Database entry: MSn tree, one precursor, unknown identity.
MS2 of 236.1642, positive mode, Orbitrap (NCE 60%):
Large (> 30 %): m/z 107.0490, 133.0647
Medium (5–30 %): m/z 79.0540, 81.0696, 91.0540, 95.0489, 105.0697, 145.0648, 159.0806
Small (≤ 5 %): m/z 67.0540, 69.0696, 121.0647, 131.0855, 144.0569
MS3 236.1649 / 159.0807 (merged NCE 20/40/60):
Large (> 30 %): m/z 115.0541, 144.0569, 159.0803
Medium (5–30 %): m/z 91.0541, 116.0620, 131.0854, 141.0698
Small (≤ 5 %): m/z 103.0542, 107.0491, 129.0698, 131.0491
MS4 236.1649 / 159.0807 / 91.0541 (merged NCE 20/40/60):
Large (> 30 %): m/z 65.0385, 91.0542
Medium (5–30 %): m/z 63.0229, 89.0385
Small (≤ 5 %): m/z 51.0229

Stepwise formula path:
C14H22NO2+, minus C3H11NO gives C11H11O+, minus C4H4O gives C7H7+
ADDUCT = [M+H]+
FORMULA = C14H21NO2
SMILES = NCC(c1ccc(O)cc1)C1(O)CCCCC1
